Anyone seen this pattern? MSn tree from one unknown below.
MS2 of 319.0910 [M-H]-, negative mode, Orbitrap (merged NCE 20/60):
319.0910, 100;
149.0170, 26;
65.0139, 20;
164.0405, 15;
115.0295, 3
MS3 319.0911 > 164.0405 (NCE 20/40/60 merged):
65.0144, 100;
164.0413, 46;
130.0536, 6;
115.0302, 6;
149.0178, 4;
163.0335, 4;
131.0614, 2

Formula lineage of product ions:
C19H15N2OS- -(C11H7O)-> C8H8N2S-
formula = C19H16N2OS
smiles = CCc1c(C)sc(NC(=O)c2cccc3ccccc23)c1C#N
name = N-(3-cyano-4-ethyl-5-methylthiophen-2-yl)naphthalene-1-carboxamide
